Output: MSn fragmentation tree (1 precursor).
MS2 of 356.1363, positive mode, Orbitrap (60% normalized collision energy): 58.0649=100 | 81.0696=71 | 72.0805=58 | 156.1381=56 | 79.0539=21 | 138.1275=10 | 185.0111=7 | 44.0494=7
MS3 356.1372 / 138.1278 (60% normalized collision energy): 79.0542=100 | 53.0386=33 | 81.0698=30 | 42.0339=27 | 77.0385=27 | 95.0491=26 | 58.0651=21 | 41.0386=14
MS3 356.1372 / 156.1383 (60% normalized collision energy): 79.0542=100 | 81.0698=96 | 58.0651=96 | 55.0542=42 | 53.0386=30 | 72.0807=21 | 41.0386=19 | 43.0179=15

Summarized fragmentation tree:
C16H23ClN3O4+, minus C7H7ClN2O4 gives C9H16N+
C16H23ClN3O4+, minus C7H5ClN2O3 gives C9H18NO+
Adduct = [M+H]+
Formula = C16H22ClN3O4
Smiles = C1(CN(C)C(C)C(=O)Nc2cc([N+](=O)[O-])ccc2Cl)CCCC1O
